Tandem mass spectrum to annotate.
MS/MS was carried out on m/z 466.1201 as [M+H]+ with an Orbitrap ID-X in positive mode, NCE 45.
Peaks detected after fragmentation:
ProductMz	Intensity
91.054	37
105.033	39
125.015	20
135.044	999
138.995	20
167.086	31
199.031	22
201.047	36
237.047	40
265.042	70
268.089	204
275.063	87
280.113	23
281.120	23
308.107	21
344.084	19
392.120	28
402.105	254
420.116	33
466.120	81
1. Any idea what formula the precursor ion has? C29H21ClNO3+
2. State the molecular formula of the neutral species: C29H20ClNO3
3. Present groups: carboxylic acid, lactam, benzene ring, aryl chloride
4. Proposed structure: C1(=O)C(=C(c2ccccc2)c2ccc(Cl)cc2)c2ccccc2N1Cc1cccc(C(=O)O)c1
